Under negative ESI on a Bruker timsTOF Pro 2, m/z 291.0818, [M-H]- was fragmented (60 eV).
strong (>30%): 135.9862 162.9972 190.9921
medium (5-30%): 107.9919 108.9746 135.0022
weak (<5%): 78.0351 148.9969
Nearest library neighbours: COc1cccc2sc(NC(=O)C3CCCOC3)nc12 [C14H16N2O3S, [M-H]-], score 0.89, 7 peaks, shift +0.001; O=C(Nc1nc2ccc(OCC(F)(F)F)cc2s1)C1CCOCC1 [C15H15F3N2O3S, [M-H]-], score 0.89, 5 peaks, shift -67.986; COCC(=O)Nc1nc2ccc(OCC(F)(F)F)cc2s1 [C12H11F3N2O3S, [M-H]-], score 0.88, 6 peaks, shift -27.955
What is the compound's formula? C14H16N2O3S
Assign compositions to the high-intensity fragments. 190.9921 C8H3N2O2S-, 162.9972 C7H3N2OS-, 135.0022 C6H3N2S-
Which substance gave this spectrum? N-(4-methoxy-1,3-benzothiazol-2-yl)oxane-2-carboxamide
Translate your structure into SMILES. COc1cccc2sc(NC(=O)C3CCCCO3)nc12
